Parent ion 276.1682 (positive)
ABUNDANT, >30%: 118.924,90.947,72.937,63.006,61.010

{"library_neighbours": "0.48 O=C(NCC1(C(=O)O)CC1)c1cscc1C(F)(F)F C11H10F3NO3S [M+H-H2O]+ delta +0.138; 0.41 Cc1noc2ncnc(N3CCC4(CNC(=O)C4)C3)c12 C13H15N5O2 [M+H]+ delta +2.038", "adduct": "[M+Na]+", "candidate_formulas": "C13H23N3O2 (-0.2 ppm), C8H24ClN7 (+3.2 ppm), C10H24FN3O3 (-4.7 ppm)", "formula": "C13H23N3O2", "instrument": "Orbitrap ID-X", "collision_energy": "NCE 60"}
